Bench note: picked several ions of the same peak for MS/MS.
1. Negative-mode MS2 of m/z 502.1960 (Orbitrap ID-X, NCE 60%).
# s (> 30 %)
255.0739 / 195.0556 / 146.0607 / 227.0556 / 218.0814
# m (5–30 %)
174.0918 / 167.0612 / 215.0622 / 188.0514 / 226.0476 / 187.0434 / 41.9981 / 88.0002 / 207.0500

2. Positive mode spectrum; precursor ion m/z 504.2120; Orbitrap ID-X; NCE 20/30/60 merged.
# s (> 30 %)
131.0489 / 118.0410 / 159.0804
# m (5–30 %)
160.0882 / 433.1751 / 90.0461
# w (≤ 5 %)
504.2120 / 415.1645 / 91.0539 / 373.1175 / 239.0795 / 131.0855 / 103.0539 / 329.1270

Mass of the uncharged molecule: 503.2033 from 502.1960 as [M-H]-; 503.2047 from 504.2120 as [M+H]+.
Q: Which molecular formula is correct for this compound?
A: C26H28F3N3O4
Q: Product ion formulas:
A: from the [M-H]- precursor, 218.0814 C12H12NO3-; 215.0622 C12H8FN2O-; 174.0918 C11H12NO-; 167.0612 C11H7N2-; 146.0607 C9H8NO-
Q: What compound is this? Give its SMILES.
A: CCCC(Oc1cc(C)c(-n2cc(C(F)(F)F)cn2)c(C)c1)c1ccc(C(=O)NCCC(=O)O)cc1
Q: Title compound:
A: glucagon receptor antagonists-4
